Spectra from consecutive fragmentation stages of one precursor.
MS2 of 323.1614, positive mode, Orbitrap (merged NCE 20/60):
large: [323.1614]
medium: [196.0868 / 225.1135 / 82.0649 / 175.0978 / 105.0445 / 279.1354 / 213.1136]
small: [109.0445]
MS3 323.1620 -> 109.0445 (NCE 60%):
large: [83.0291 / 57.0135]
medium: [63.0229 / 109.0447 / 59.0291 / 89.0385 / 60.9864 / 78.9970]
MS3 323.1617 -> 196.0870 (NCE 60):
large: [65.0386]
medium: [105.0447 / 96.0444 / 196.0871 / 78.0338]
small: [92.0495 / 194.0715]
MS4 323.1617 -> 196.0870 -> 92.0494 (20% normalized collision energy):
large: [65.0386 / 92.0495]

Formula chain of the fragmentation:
C17H19N6O+ -(C5H9N3O)-> C12H10N3+
- Adduct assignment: [M+H]+
- Elemental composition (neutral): C17H18N6O
- SMILES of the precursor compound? OCCn1cc(Nc2nc(-c3cccnc3)nc3c2CCC3)cn1
